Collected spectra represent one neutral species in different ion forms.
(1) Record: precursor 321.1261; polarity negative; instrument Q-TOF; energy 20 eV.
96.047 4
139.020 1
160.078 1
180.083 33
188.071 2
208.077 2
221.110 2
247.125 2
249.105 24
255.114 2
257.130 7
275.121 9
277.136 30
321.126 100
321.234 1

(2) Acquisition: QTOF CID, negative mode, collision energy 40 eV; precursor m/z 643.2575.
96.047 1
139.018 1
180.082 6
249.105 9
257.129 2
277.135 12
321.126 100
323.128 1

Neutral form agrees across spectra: 322.1334 from 321.1261 as [M-H]-, 322.1324 from 643.2575 as [2M-H]-.
From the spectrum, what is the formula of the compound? C16H19FN2O4. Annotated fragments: from the [M-H]- precursor, 277.136 C15H18FN2O2-, 275.121 C15H16FN2O2-, 249.105 C13H14FN2O2-, 180.083 C10H11FNO-. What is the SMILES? O=C(O)C1CCCN1C(=O)c1ccc(N2CCOCC2)c(F)c1.
